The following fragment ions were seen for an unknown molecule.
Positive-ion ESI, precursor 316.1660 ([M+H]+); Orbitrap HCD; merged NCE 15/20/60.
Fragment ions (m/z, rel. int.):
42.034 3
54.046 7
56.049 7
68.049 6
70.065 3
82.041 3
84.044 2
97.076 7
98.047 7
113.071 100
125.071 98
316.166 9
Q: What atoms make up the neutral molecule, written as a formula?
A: C17H21N3O3
Q: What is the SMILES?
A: COc1nn(C)cc1CNC(=O)C1(c2ccccc2)CC(O)C1
